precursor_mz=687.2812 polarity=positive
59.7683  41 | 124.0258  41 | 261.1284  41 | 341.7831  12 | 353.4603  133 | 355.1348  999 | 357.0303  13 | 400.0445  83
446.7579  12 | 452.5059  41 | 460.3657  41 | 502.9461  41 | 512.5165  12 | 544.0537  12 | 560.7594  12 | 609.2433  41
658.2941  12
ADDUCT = [2M+Na]+
FORMULA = C17H18F2N4O
PRECURSOR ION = C34H36F4N8NaO2+
RDBE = 10
INSTRUMENT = Bruker timsTOF Pro 2
COLLISION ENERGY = 40 eV
CCS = 250.2
